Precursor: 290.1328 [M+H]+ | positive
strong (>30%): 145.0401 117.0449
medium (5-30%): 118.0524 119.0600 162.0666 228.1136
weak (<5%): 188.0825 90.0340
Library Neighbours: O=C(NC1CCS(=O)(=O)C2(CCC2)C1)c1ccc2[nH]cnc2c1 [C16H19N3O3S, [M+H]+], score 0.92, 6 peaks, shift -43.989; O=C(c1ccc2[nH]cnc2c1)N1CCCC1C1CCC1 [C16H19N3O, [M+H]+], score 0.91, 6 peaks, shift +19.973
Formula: C15H19N3OS
Fragments: 145.0401 C8H5N2O+; 118.0524 C7H6N2+; 117.0449 C7H5N2+
Rdbe: 8
Smiles: CCSC1CCC(NC(=O)c2ccc3[nH]cnc3c2)C1
Instrument: Bruker timsTOF Pro 2
Collision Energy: 40 eV
Ccs: 179.0
